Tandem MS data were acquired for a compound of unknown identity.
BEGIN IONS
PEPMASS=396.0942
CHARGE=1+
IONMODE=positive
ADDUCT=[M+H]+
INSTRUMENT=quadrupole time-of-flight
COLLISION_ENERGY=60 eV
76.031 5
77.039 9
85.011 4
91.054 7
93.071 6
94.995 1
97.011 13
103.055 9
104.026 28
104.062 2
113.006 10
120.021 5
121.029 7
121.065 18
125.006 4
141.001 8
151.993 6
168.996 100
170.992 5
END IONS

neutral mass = 395.0861
precursor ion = C18H22NO5S2+
fragments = 168.996 C7H5O3S+, 104.026 C7H4O+, 97.011 C5H5S+
diagnostic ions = 91.054 = benzyl/tropylium; 77.039 = phenyl
formula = C18H21NO5S2
rdbe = 9
groups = amide, sulfone, benzene ring
smiles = CCS(=O)(=O)c1ccccc1C(=O)NC(C)c1ccc(S(C)(=O)=O)cc1
